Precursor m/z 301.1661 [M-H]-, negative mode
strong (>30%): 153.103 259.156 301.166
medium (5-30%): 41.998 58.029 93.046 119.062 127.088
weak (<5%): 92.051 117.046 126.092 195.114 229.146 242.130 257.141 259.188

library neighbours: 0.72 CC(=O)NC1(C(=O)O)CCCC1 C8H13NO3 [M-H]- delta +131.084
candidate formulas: C13H26ClF3N2 (-0.9 ppm), C16H22N4O2 (-3.0 ppm), C8H24ClFN8O (-3.9 ppm); 8 CHNOPSFCl formulas within 5 ppm
formula: C16H22N4O2
diagnostic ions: 41.998 = cyanate
smiles: CC(=O)N1CCC(C(=O)NC2CN(c3ccccn3)C2)CC1
instrument: Orbitrap ID-X, MSn scans merged into one pseudo-MS2
collision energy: NCE 20/30/40/60 merged
